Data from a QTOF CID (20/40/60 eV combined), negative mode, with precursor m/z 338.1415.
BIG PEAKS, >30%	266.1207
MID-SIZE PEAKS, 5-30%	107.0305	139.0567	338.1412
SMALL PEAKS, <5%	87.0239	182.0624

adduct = [M-H]-
neutral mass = 339.1482
candidate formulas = C17H22FNO5 (+1.7 ppm), C11H26N5O3PS (-1.8 ppm), C7H21ClF3N9O (-6.5 ppm), C13H23F6NS (+9.5 ppm); 45 CHNOPSFCl formulas within 10 ppm
formula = C17H22FNO5
smiles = COCc1cc(C(=O)N(CCC(=O)O)CC2CCCO2)ccc1F
